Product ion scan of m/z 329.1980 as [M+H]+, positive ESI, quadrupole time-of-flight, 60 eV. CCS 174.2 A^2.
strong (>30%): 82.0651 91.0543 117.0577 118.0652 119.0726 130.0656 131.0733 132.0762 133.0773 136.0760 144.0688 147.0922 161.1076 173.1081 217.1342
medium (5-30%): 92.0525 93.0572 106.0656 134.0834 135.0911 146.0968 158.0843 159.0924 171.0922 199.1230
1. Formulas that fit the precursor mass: C12H30Cl2N6 (-0.5 ppm), C18H24N4O2 (+2.4 ppm), C14H29FO7 (+3.0 ppm); 30 CHNOPSFCl formulas within 10 ppm
2. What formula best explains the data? C18H24N4O2
3. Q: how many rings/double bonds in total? 9
4. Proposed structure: CC(C)c1noc(C(C)Nc2cccc(N3CCCCC3=O)c2)n1
